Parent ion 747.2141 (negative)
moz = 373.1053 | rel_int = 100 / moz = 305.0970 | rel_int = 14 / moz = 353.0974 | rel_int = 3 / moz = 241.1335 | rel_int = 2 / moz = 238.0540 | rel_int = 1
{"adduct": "[2M-H]-", "neutral_mass": "374.1112", "formula": "C16H20F2N2O4S", "instrument": "Bruker timsTOF Pro 2", "collision_energy": "20/40/60 eV combined", "ccs": "250.0"}
